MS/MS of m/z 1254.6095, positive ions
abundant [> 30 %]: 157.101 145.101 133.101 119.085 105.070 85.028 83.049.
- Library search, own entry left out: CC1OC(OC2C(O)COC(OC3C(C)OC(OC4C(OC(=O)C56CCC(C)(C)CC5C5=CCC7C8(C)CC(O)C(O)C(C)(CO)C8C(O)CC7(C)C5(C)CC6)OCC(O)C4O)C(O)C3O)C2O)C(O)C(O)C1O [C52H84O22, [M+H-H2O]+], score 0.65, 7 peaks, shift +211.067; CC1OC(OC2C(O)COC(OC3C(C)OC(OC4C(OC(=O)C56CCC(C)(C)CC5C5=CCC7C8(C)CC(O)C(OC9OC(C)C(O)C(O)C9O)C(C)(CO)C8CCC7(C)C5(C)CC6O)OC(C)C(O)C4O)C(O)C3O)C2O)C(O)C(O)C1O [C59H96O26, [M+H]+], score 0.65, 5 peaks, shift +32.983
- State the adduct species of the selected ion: [M+NH4]+
- What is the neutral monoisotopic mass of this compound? 1236.5775
- Which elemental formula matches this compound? C58H92O28
- Precursor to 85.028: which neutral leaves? C54H91NO26
- So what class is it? Terpene glycosides
- What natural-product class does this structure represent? Terpenoids > Triterpenoids > Oleanane triterpenoids
- Compound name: Butyroside C
- Give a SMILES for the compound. CC1OC(OC2C(O)COC(OC3C(C)OC(OC4C(OC(=O)C56CCC(C)(C)CC5C5=CCC7C8(C)CC(O)C(OC9OC(C(=O)O)C(O)C(O)C9O)C(C)(CO)C8C(O)CC7(C)C5(C)CC6)OCC(O)C4O)C(O)C3O)C2O)C(O)C(O)C1O
- Genus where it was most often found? Mimusops
- Instrument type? Orbitrap ID-X
- Energy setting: NCE 60
